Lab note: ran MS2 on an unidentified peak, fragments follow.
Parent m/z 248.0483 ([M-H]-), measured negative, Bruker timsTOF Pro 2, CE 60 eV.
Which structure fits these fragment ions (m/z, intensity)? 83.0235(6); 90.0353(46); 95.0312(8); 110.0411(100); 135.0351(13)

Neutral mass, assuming [M-H]-: 248.0483 + 1.0073 = 249.0556 Da.
Considering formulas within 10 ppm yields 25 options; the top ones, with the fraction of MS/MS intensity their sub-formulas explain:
C8H9F2N3O4 -2.2 ppm, 100%
C11H8FN3O3 +2.4 ppm, 100%
C9H10F3N3S +3.3 ppm, 96%
C11H11N3O2S -6.5 ppm, 96%
C9H5F2N7 -7.5 ppm, 100%
C11H8FN3O3 or C9H5F2N7? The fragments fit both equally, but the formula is C11H8FN3O3 (+2.4 ppm, RDBE 9).
Explained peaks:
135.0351 C7H4FN2-, loss of C4H3NO3
110.0411 C6H5FN-, loss of C5H2N2O3
95.0312 C6H4F-, loss of C5H3N3O3
90.0353 C6H4N-, loss of C5H3FN2O3
83.0235 C3H3N2O-, loss of C8H4FNO2
Compound: O=C(Nc1cccc(F)c1)C(=O)Nc1ccon1; Formula: C11H8FN3O3
